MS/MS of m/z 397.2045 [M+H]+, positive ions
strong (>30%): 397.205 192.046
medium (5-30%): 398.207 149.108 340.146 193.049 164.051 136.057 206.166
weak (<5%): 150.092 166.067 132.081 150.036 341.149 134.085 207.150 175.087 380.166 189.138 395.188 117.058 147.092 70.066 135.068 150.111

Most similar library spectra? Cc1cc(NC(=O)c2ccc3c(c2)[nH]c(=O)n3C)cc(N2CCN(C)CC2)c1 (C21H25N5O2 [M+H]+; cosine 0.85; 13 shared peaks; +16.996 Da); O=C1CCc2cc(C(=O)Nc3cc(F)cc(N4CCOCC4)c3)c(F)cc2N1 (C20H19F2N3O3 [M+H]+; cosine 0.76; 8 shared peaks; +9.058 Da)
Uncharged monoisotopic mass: 396.1962
Formula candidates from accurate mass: C16H33ClN4O3S (+2.6 ppm), C22H25FN4O2 (+2.7 ppm), C22H34ClO2P (-3.2 ppm), C14H30ClFN8S (-3.7 ppm), C20H24F4N4 (+8.9 ppm); 80 CHNOPSFCl formulas within 10 ppm
Molecular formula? C22H25FN4O2
Substructure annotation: amide; lactam; tertiary amine; aniline nitrogen; benzene ring; piperazine; aryl fluoride
Molecular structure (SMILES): Cc1cc(NC(=O)c2cc3c(cc2F)NC(=O)CC3)cc(N2CCN(C)CC2)c1
Name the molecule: 7-fluoro-N-[3-methyl-5-(4-methylpiperazin-1-yl)phenyl]-2-oxo-1,2,3,4-tetrahydroquinoline-6-carboxamide
Instrument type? Bruker timsTOF Pro 2
CE: 20/40/60 eV combined
CCS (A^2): 205.0
